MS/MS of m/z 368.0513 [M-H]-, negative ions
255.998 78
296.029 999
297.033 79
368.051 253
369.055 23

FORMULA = C16H20BrNO4
PRECURSOR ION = C16H19BrNO4-
FRAGMENTS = 296.029 C13H15BrNO2-, 255.998 C10H11BrNO2-
RDBE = 7
GROUPS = carboxylic acid, amide, benzene ring, aryl bromide
SMILES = CC1CC(C(=O)N(CCC(=O)O)Cc2cccc(Br)c2)CO1
NAME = 3-{N-[(3-bromophenyl)methyl]-1-(5-methyloxolan-3-yl)formamido}propanoic acid
INSTRUMENT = Bruker timsTOF Pro 2
COLLISION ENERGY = 20 eV
CCS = 184.8
